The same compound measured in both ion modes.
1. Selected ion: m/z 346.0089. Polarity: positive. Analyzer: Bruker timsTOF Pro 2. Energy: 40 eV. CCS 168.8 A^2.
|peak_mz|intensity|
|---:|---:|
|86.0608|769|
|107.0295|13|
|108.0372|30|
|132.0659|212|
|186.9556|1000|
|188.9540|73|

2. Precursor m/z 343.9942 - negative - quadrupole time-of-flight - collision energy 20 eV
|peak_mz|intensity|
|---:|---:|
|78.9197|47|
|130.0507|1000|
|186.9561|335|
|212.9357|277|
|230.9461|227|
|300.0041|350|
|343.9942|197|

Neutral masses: 345.0016 from 346.0089 as [M+H]+; 345.0015 from 343.9942 as [M-H]-.
Based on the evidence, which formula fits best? C13H13BrFNO4
Note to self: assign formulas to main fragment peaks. from the [M+H]+ precursor, 186.9556 C7H5BrF+, 132.0659 C5H10NO3+, 86.0608 C4H8NO+
Structure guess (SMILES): O=C(O)C1COCCN1C(=O)Cc1ccc(F)c(Br)c1
